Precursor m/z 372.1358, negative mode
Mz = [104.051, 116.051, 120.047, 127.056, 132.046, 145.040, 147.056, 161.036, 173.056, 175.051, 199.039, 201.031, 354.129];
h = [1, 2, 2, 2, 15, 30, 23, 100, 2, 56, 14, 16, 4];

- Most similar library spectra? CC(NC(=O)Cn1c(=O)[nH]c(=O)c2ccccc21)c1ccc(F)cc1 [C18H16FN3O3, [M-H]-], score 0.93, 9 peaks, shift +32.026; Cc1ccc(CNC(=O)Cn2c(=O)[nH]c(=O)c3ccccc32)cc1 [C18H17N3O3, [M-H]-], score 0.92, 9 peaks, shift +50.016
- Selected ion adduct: [M-H]-
- Give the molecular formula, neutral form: C22H19N3O3
- What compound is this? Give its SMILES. CC(NC(=O)Cn1c(=O)[nH]c(=O)c2ccccc21)c1ccc2ccccc2c1
- MS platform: Bruker timsTOF Pro 2
- Energy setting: 40 eV
- CCS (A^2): 197.4
